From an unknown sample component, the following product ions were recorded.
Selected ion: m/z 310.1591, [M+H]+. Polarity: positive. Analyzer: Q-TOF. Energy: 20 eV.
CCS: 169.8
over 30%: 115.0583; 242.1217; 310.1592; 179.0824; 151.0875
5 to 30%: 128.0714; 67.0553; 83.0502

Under [M+H]+, neutral M equals 310.1591 - 1.0073 = 309.1518 Da.
The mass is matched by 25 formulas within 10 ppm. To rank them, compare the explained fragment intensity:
C15H23N3O2S +2.3 ppm, 100%
C13H28NO3PS -3.0 ppm, 100%
C8H20FN9OS +7.3 ppm, 100%
C10H24ClN7S +5.1 ppm, 96%
C8H23N9S2 +0.1 ppm, 83%
Equal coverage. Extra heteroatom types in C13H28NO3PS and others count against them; C15H23N3O2S stands (+2.3 ppm, RDBE 6).
Observed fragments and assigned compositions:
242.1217 C12H20NO2S+, loss of C3H4N2
179.0824 C9H11N2O2+, loss of C6H13NS
151.0875 C8H11N2O+, loss of C7H13NOS
128.0714 C6H10NO2+, loss of C9H14N2S
115.0583 C6H11S+, loss of C9H13N3O2
83.0502 C5H7O+, loss of C10H17N3OS
67.0553 C5H7+, loss of C10H17N3O2S
For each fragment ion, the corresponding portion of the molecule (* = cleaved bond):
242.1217 *CC1CCOC1C(=O)NCC1(SC)CCC1
179.0824 *C(=O)C1OCCC1Cn1cccn1
151.0875 *C1OCCC1Cn1cccn1
115.0583 *CC1(SC)CCC1
What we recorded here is rac-(2R,3R)-N-{[1-(methylsulfanyl)cyclobutyl]methyl}-3-[(1H-pyrazol-1-yl)methyl]oxolane-2-carboxamide, with formula C15H23N3O2S and SMILES CSC1(CNC(=O)C2OCCC2Cn2cccn2)CCC1.
